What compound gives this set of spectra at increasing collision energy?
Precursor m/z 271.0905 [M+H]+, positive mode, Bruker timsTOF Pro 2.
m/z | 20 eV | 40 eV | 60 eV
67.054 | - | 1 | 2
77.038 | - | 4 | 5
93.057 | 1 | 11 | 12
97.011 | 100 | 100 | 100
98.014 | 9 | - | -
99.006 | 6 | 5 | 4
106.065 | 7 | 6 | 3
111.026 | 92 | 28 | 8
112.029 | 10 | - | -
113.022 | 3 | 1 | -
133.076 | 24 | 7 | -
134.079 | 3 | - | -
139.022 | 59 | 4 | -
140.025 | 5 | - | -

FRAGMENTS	139.022 C7H7OS+, 133.076 C8H9N2+, 111.026 C6H7S+, 97.011 C5H5S+, 93.057 C6H7N+
FORMULA	C15H14N2OS
SMILES	N#CCc1ccc(NC(=O)CCc2ccsc2)cc1
